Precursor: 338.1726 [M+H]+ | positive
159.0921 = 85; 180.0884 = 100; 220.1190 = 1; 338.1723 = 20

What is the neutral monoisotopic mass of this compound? 337.1651. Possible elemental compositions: C14H28NO6P (-0.3 ppm), C17H19N7O (+0.6 ppm), C13H27N3O5S (-5.4 ppm), C11H23F4N3O4 (+8.5 ppm); 37 CHNOPSFCl formulas within 10 ppm. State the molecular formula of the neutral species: C17H19N7O. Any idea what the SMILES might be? CCC(Nc1cc(COC)nc2ncnn12)c1nc2ccccc2[nH]1. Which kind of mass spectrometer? Bruker timsTOF Pro 2. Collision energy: 20 eV. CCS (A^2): 185.4.
